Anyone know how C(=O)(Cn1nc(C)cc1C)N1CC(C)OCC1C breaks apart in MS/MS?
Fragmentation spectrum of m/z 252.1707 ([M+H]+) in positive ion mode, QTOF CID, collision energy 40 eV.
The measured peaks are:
'109.0766' '1.00' (C6H9N2+)
'79.0542' '0.07' (C6H7+)
'82.0653' '0.06' (C5H8N+)
'68.0496' '0.05' (C4H6N+)
'128.1071' '0.05' (C7H14NO+)
'80.0495' '0.02' (C5H6N+)
Ion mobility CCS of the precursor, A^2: 159.9
